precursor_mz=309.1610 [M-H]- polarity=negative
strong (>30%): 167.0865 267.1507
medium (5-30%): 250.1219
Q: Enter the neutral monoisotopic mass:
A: 310.1681
Q: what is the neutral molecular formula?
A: C19H22N2O2
Q: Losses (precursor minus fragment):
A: C2H2O (ketene) to 267.1507
Q: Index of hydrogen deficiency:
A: 10
Q: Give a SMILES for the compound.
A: CC(=O)NC(C)C(=O)NCc1cccc(-c2cccc(C)c2)c1
Q: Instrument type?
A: Bruker timsTOF Pro 2
Q: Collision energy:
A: 40 eV
Q: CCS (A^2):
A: 185.4
